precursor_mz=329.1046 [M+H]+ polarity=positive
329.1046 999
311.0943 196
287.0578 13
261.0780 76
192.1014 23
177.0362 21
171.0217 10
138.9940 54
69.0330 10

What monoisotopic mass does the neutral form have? 328.0979. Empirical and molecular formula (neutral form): C18H17ClN2O2. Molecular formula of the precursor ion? C18H18ClN2O2+. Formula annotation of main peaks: 311.0943 C18H16ClN2O+, 261.0780 C14H14ClN2O+, 138.9940 C7H4ClO+. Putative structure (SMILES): Cc1c(NC(=O)c2cccc(Cl)c2)cccc1NC(=O)C1CC1. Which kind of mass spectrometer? Orbitrap ID-X. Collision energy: NCE 20%.
